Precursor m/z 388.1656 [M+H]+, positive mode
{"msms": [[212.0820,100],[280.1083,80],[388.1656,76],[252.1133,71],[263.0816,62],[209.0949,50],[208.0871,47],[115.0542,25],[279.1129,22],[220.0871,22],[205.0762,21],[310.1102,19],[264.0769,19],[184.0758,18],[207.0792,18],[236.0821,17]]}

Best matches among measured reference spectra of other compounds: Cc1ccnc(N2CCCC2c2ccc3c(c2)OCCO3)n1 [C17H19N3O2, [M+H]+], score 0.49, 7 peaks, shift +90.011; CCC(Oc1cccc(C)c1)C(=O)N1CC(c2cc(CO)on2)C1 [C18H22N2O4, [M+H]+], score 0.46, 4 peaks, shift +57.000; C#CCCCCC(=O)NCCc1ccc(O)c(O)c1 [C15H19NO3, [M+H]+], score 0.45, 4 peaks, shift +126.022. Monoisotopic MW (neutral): 387.1583. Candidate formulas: C23H21N3O3 (+0.1 ppm), C21H23F2N3S (+0.6 ppm), C13H27F2N5O2S2 (+2.3 ppm), C23H24ClF2N (+4.6 ppm); 51 CHNOPSFCl formulas within 5 ppm. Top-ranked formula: C23H21N3O3. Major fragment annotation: 310.1102 C21H14N2O+, 280.1083 C16H14N3O2+, 279.1129 C17H15N2O2+, 264.0769 C15H10N3O2+, 263.0816 C16H11N2O2+, 252.1133 C15H14N3O+, 184.0758 C12H10NO+. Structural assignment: COc1cc2ncnc(Nc3ccc(Oc4ccccc4)cc3C)c2cc1OC. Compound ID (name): APS-2-79. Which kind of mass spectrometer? Orbitrap ID-X, MSn scans merged into one pseudo-MS2. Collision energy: merged NCE 20/40/60.
